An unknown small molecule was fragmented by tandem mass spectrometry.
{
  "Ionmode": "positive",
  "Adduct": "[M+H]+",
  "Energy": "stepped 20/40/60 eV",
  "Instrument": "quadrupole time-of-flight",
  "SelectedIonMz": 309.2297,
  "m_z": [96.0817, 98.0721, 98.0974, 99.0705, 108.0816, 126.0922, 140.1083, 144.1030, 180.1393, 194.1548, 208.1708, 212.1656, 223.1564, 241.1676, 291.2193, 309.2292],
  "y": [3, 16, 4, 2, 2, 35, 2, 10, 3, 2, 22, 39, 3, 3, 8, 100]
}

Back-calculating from [M+H]+, 309.2297 - 1.0073 yields a neutral mass of 308.2224 Da.
Filtering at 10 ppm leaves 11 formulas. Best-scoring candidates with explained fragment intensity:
C9H28N10S +1.7 ppm, 82%
C16H28N4O2 +3.9 ppm, 99%
C9H25FN10O +8.9 ppm, 97%
Result: C16H28N4O2 (+3.9 ppm, RDBE 5). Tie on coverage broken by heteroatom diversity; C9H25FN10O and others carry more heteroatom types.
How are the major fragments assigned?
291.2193 C16H27N4O+, loss of water (H2O)
212.1656 C12H22NO2+, loss of C4H7N3
208.1708 C13H22NO+, loss of C3H7N3O
180.1393 C11H18NO+, loss of C5H11N3O
144.1030 C7H14NO2+, loss of C9H15N3
126.0922 C7H12NO+, loss of C9H17N3O
98.0974 C6H12N+, loss of C10H17N3O2
98.0721 C4H8N3+, loss of C12H21NO2
96.0817 C6H10N+, loss of C10H19N3O2
Pieces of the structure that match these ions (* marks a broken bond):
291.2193 *C1(Cc2nncn2C)CCCN(CCOCC2CCC2)C1
212.1656 *C1(O)CCCN(CCOCC2CCC2)C1
208.1708 *CC1(*)CCCN(CCOCC2CCC2)C1
180.1393 *CCCN(C*)CCOCC1CCC1
These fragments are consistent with 1-[2-(cyclobutylmethoxy)ethyl]-3-[(4-methyl-4H-1,2,4-triazol-3-yl)methyl]piperidin-3-ol, C16H28N4O2 (Cn1cnnc1CC1(O)CCCN(CCOCC2CCC2)C1).
No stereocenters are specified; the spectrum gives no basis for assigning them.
